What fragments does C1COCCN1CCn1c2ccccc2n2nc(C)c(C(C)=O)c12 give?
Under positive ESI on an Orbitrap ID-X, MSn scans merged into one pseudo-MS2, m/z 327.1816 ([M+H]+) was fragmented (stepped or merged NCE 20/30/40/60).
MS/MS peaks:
m/z 240.1131; h 100; id C14H14N3O+
m/z 327.1812; h 83; id C18H23N4O2+
m/z 114.0912; h 64; id C6H12NO+
m/z 157.0759; h 39
m/z 198.1025; h 32; id C12H12N3+
m/z 285.1711; h 22; id C16H21N4O+
m/z 156.0680; h 14
m/z 43.0179; h 13; id C2H3O+
m/z 70.0650; h 11; id C4H8N+
m/z 42.0338; h 9; id C2H4N+
m/z 145.0759; h 6
m/z 283.1555; h 5; id C16H19N4O+
m/z 112.0756; h 5; id C6H10NO+
m/z 181.0760; h 5; id C12H9N2+
m/z 84.0807; h 5; id C5H10N+
m/z 169.0760; h 4; id C11H9N2+
